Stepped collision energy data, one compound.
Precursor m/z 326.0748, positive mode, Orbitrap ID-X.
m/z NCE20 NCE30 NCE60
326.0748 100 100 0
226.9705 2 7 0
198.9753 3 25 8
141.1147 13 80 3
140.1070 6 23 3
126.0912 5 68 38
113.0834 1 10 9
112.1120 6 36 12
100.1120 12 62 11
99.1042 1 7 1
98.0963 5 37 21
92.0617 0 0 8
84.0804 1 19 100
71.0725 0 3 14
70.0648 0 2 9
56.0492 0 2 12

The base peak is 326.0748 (C15H21BrNO2+) when the collision energy is low and 84.0804 (C5H10N+) when it is high.
How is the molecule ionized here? [M+H]+. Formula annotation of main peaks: 198.9753 C8H8BrO+; 141.1147 C8H15NO+; 140.1070 C8H14NO+; 126.0912 C7H12NO+; 112.1120 C7H14N+; 100.1120 C6H14N+; 98.0963 C6H12N+; 84.0804 C5H10N+. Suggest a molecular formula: C15H20BrNO2. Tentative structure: Cc1cc(OCC(=O)N2CCC(C)CC2)ccc1Br.
